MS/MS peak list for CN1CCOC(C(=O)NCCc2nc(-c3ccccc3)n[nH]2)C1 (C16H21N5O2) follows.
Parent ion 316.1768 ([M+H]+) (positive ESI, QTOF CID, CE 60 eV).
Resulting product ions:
69.0443 ... 0.026
70.0651 ... 0.615
71.0725 ... 0.044
72.0809 ... 0.324
77.0385 ... 0.079
82.0646 ... 0.032
85.0518 ... 0.050
92.0495 ... 0.093
100.0758 ... 1.000
104.0494 ... 0.298
119.0608 ... 0.187
120.0687 ... 0.029
143.0741 ... 0.066
159.0803 ... 0.033
160.0869 ... 0.111
172.0872 ... 0.836
